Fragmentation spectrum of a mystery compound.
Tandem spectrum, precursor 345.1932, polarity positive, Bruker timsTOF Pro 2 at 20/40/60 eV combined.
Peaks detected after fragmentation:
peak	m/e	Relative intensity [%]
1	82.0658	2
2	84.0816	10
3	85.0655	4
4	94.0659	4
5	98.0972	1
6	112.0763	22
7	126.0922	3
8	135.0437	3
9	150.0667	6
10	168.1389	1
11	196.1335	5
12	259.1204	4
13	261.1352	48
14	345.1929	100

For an [M+H]+ ion, the uncharged species has mass 345.1932 - 1.0073 = 344.1859 Da.
Entry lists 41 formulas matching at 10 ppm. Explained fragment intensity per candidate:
C15H25FN4O4 -0.2 ppm, 100%
C11H24N10OS +1.2 ppm, 100%
C16H29N2O4P -1.7 ppm, 100%
C18H24N4O3 +3.1 ppm, 100%
C13H25ClN8O +5.6 ppm, 100%
Fragment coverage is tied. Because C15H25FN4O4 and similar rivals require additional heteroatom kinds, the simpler C18H24N4O3 is chosen (+3.1 ppm; RDBE 9).
Here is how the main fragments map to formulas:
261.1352 C13H17N4O2+, loss of C5H8O
150.0667 C7H8N3O+, loss of C11H17NO2
112.0763 C6H10NO+, loss of C12H15N3O2
85.0655 C5H9O+, loss of C13H16N4O2
84.0816 C5H10N+, loss of C13H15N3O3; tetrahydropyridinium (piperidine type)
Bond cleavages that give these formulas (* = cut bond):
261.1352 *N1CCC(c2nc(-c3cccnc3OC)no2)CC1
150.0667 *c1noc(C2CCN(*)CC2)n1
85.0655 *C(=O)C(C)(C)C
84.0816 *C1CCN(*)CC1
So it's COc1ncccc1-c1noc(C2CCN(C(=O)C(C)(C)C)CC2)n1, which fits C18H24N4O3.
